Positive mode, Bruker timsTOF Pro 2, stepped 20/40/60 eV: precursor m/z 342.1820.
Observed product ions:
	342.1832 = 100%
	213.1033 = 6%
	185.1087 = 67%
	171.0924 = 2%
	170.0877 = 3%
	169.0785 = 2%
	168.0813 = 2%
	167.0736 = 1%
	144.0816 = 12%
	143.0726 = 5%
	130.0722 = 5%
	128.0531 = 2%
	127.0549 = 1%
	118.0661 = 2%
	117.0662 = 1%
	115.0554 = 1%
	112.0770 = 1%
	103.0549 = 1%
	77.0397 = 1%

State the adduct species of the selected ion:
[M+H]+
Formula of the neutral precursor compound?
C19H23N3O3
What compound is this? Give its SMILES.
c1(C)nn(-c2ccccc2)c(C)c1CC(=O)N1CCC(C(=O)O)CC1
Compound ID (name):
1-[2-(3,5-dimethyl-1-phenyl-1H-pyrazol-4-yl)acetyl]piperidine-4-carboxylic acid
